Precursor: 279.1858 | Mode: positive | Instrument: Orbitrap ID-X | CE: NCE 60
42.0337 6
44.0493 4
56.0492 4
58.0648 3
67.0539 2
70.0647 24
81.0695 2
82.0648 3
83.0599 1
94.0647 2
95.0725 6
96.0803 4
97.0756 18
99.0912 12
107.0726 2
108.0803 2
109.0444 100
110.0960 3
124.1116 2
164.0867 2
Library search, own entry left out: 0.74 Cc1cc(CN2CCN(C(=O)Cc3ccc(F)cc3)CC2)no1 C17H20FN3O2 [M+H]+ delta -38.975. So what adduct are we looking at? [M+H]+. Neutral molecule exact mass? 278.1794. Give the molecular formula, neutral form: C16H23FN2O. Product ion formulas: 109.0444 C7H6F+, 99.0912 C5H11N2+, 97.0756 C5H9N2+, 96.0803 C6H10N+, 95.0725 C6H9N+, 70.0647 C4H8N+, 44.0493 C2H6N+, 42.0337 C2H4N+. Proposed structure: OC(CN1CCN(Cc2ccccc2F)CC1)C1CC1.
